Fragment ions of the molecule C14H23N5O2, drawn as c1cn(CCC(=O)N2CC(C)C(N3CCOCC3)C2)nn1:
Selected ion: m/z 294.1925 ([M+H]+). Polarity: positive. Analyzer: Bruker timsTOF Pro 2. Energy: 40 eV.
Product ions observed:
84.0808 ... 31 C5H10N+
100.0759 ... 64 C5H10NO+
112.0761 ... 100 C6H10NO+
138.0918 ... 22 C8H12NO+
154.1231 ... 36 C9H16NO+
155.0820 ... 77 C7H11N2O2+
183.1131 ... 98 C9H15N2O2+
225.1607 ... 19 C12H21N2O2+
Ion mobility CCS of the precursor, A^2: 159.9
